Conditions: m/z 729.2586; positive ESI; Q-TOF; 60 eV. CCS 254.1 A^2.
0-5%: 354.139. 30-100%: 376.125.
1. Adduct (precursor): [2M+Na]+
2. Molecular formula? C17H18F3N3O2
